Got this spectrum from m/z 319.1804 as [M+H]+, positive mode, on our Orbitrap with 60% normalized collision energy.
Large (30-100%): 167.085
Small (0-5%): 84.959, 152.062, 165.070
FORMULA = C21H22N2O
SMILES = CC(CNCc1ccc(-c2ccccc2)cc1)Oc1ccccn1
